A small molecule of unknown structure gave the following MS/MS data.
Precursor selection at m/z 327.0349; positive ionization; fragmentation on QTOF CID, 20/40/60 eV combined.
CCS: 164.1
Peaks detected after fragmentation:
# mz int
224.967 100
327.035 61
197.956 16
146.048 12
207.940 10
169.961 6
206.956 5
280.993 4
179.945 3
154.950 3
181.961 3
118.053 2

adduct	[M+H]+
formula	C13H15BrN2O3
smiles	CCOCC(O)Cn1cnc2cc(Br)ccc2c1=O
name	7-bromo-3-(3-ethoxy-2-hydroxypropyl)-3,4-dihydroquinazolin-4-one
